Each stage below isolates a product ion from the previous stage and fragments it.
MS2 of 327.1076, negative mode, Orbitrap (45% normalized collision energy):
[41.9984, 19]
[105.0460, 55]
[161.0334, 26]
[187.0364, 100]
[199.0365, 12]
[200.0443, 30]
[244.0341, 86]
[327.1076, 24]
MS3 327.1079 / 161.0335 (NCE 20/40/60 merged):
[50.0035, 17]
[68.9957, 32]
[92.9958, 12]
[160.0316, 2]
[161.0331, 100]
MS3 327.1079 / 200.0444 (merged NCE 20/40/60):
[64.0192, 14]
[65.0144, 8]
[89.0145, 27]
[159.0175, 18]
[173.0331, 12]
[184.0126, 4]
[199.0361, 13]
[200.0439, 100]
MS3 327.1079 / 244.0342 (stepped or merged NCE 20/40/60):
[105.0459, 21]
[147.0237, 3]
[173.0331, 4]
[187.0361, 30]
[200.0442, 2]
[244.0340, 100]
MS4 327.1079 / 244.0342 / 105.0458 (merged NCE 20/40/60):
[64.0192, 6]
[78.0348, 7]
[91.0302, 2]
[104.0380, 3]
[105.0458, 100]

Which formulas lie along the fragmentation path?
C14H14F3N4O2-, minus C8H10N2O2 gives C6H4F3N2-
Adduct	[M-H]-
Formula	C14H15F3N4O2
Smiles	Cc1nc(C(=O)Nc2cc(C(C)(C)C)no2)cc(C(F)(F)F)n1
